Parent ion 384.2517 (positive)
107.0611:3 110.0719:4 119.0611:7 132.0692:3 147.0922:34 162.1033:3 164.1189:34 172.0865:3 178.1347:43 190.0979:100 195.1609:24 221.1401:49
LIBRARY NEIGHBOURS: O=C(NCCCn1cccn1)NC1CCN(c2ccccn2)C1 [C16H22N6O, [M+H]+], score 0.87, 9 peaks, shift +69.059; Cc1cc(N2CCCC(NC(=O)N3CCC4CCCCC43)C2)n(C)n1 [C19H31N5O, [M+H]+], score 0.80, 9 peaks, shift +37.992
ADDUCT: [M+H]+
FORMULA: C20H29N7O
SMILES: Cc1cc(N2CCCC(NC(=O)NC3CCN(c4ccccn4)C3)C2)n(C)n1
NAME: 1-[1-(1,3-dimethyl-1H-pyrazol-5-yl)piperidin-3-yl]-3-[1-(pyridin-2-yl)pyrrolidin-3-yl]urea
INSTRUMENT: Bruker timsTOF Pro 2
COLLISION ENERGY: 40 eV
CCS: 184.2
